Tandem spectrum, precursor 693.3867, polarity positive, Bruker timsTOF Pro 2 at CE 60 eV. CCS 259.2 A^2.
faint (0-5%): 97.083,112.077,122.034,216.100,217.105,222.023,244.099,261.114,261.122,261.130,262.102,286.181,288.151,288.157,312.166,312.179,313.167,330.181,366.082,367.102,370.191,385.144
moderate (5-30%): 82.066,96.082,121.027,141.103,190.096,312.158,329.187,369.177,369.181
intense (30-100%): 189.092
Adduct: [2M+H]+
Molecular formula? C19H26N2O4
Peak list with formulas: 329.187 C19H25N2O3+, 312.158 C19H22NO3+, 286.181 C18H24NO2+, 189.092 C12H13O2+, 141.103 C7H13N2O+, 121.027 C7H5O2+, 96.082 C6H10N+, 82.066 C5H8N+
Degree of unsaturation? 8
Annotated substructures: amide, alcohol, benzene ring, piperidine
Deduced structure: NC(=O)CC1(O)CCCN(C(=O)c2cccc(OC3CCCC3)c2)C1
